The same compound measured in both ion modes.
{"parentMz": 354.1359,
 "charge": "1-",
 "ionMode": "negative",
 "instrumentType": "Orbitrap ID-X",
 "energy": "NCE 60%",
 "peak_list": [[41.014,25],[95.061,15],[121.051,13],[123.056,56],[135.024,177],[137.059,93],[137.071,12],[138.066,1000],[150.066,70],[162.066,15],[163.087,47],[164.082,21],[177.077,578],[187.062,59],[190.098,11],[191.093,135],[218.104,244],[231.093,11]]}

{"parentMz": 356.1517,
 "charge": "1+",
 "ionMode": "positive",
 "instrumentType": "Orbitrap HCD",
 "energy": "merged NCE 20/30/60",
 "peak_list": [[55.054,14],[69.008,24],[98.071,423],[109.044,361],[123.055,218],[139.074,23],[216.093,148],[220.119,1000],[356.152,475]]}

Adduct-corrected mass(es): 355.1432 from 354.1359 as [M-H]-, 355.1444 from 356.1517 as [M+H]+.
1. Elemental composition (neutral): C18H18FN5O2
2. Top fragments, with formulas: from the [M+H]+ precursor, 220.119 C10H14N5O+, 216.093 C12H11FN3+, 123.055 C6H7N2O+, 109.044 C7H6F+, 98.071 C4H8N3+
3. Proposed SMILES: Cc1cc(NC(=O)Cc2ccc(F)cc2)n(-c2nc(=O)c(C)c(C)[nH]2)n1
